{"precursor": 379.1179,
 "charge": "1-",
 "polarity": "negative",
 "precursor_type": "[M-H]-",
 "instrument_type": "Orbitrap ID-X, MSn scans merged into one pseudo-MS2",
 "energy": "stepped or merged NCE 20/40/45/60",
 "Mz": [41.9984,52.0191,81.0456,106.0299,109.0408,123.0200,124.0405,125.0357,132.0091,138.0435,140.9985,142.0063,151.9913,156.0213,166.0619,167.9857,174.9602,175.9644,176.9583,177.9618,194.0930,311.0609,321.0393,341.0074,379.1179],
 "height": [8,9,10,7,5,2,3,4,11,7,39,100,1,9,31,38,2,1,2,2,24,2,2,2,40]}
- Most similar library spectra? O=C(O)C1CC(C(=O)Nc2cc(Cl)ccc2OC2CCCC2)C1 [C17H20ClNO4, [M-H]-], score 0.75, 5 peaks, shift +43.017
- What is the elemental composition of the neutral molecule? C17H21ClN4O4
- What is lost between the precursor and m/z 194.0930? C8H8ClNO2
- Telltale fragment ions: 41.9984 = cyanate
- Inferred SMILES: COc1ccc(Cl)cc1NC(=O)CN1CCC2(CC1)NC(=O)N(C)C2=O
